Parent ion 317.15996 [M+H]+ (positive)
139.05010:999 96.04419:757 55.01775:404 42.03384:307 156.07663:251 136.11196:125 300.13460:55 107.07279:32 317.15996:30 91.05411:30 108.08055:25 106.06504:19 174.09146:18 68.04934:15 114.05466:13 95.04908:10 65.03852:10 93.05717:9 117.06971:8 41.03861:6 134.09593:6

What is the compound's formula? C16H20N4O3. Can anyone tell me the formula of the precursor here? C16H21N4O3+. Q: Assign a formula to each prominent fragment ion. 156.07663 C6H10N3O2+; 139.05010 C6H7N2O2+; 42.03384 C2H4N+. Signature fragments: 91.05411 = benzyl/tropylium. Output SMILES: CCc1ccc(NC(=O)NCc2cn(C)c(=O)[nH]c2=O)cc1C. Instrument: Orbitrap ID-X, MSn scans merged into one pseudo-MS2. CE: NCE 15/20/40/60 merged.
